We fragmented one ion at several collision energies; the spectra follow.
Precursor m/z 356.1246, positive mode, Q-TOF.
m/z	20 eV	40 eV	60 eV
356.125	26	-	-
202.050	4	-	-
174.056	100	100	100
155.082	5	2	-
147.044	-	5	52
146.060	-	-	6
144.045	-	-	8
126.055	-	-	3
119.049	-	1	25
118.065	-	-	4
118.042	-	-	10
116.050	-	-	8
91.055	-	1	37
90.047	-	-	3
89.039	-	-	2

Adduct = [M+H]+
Formula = C18H17N3O5
Smiles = Cc1ccc2c(c1)C(=O)N(CC(=O)N1CC3C(=O)N(C)C(=O)C3C1)C2=O
